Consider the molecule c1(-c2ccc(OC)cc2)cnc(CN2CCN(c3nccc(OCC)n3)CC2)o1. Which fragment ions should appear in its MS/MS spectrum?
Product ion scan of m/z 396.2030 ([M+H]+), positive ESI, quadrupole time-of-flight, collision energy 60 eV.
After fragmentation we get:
**minor [below 5%]** 77.0389 [C6H5+],79.0543 [C6H7+],90.0464 [C7H6+],103.0547,105.0702
**moderate [5-30%]** 118.0417 [C6H4N3+],135.0449,138.0667 [C6H8N3O+],164.0826 [C8H10N3O+]
**major [above 30% of base peak]** 133.0651
